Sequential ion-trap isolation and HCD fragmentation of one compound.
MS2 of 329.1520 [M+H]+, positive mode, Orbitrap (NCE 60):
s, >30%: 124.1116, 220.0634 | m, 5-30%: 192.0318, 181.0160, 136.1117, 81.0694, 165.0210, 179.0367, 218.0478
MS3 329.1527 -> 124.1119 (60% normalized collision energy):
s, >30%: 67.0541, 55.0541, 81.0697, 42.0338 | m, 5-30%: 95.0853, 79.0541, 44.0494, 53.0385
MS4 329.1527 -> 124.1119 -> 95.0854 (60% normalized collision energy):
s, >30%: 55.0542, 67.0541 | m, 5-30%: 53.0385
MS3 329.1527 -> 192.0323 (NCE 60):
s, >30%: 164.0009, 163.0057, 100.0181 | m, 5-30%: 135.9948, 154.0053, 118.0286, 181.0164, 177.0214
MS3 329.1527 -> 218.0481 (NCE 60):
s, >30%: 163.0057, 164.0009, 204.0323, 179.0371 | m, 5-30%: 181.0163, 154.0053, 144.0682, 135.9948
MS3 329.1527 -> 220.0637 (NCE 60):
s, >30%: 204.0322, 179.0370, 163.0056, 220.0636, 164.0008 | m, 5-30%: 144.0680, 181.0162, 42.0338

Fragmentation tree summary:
C18H22ClN4+ -(C10H8ClN3)-> C8H14N+ -(CH3N)-> C7H11+
C18H22ClN4+ -(C9H15N)-> C9H7ClN3+
C18H22ClN4+ -(C7H13N)-> C11H9ClN3+
C18H22ClN4+ -(C7H11N)-> C11H11ClN3+
Question: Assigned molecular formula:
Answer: C18H21ClN4
Question: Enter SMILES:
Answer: Clc1ccc2nc(N3CC(N4CC5CCCC5C4)C3)cnc2c1
Question: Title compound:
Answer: 6-chloro-2-(3-{octahydrocyclopenta[c]pyrrol-2-yl}azetidin-1-yl)quinoxaline
